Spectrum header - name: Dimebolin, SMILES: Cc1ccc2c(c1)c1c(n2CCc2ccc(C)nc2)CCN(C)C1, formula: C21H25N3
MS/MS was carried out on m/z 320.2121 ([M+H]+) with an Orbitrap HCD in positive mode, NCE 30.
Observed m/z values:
120.0802; 17 "C8H10N+" | 262.1459; 6 "C18H18N2+" | 277.1695; 100 "C19H21N2+"
